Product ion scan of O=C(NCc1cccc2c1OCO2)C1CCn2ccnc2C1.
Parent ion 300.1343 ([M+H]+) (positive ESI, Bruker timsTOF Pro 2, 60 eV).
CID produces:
BIG PEAKS, >30%: 77.040 [C6H5+] 121.077 [C7H9N2+] 135.045 [C8H7O2+]
MID-SIZE PEAKS, 5-30%: 79.055 [C6H7+] 81.045 [C4H5N2+] 105.034 [C7H5O+] 106.054 [C6H6N2+] 119.061 [C7H7N2+]
SMALL PEAKS, <5%: 80.050 [C5H6N+] 94.066 [C6H8N+] 149.072 [C8H9N2O+]
